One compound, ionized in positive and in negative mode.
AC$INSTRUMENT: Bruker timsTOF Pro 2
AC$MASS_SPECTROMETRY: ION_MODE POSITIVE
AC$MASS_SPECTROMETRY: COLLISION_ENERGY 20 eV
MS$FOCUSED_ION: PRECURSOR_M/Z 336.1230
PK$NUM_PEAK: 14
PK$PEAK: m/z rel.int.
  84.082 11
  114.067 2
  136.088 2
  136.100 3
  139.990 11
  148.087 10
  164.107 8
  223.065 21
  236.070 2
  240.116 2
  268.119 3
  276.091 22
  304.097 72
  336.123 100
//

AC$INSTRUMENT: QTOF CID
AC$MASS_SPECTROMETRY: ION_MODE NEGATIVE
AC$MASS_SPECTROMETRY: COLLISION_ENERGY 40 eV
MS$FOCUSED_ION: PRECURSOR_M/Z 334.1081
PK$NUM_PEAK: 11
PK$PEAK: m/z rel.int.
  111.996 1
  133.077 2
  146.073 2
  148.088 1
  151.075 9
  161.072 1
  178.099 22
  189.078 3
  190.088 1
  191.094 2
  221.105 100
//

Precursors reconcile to 335.1157 from 336.1230 as [M+H]+, 335.1154 from 334.1081 as [M-H]-.
Q: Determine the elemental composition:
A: C15H18ClN5O2
Q: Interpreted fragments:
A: from the [M-H]- precursor, 221.105 C10H13N4O2-; 178.099 C9H12N3O-
Q: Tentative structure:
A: COCc1n[nH]c(C2CCCCN2C(=O)c2ccncc2Cl)n1
